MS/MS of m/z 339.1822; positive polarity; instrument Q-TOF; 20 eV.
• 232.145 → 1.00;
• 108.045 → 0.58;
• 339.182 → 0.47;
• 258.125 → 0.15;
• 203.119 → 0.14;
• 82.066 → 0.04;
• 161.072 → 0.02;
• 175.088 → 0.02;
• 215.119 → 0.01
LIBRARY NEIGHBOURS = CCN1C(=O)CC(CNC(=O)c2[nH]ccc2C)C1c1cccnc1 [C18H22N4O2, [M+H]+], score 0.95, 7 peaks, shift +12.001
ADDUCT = [M+H]+
FORMULA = C19H22N4O2
FRAGMENTS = 258.125 C14H16N3O2+, 232.145 C13H18N3O+, 108.045 C6H6NO+
GROUPS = amide; lactam; pyridine
SMILES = Cc1cc[nH]c1C(=O)NCC1CC(=O)N(C2CC2)C1c1cccnc1
